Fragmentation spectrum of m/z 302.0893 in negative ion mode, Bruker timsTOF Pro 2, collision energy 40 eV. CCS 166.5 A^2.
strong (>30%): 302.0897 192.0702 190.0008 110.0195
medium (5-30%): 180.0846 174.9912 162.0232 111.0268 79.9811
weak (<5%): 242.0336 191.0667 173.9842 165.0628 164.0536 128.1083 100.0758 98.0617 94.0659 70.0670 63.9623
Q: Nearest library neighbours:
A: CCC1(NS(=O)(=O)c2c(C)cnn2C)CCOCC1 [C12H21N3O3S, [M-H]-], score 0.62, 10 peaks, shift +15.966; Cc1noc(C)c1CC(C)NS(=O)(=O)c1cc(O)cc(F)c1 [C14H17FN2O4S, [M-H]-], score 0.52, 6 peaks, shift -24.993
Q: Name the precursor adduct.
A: [M-H]-
Q: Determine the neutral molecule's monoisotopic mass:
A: 303.0963
Q: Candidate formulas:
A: C11H15F2N5OS (+0.1 ppm), C13H21NO3S2 (+1.0 ppm), C10H22FNO4S2 (-2.8 ppm); 42 CHNOPSFCl formulas within 10 ppm
Q: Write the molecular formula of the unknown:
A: C13H21NO3S2
Q: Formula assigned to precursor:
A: C13H20NO3S2-
Q: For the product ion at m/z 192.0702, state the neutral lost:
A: C6H6S
Q: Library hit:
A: N-(4-ethyloxan-4-yl)-2,5-dimethylthiophene-3-sulfonamide
Q: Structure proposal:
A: CCC1(NS(=O)(=O)c2cc(C)sc2C)CCOCC1
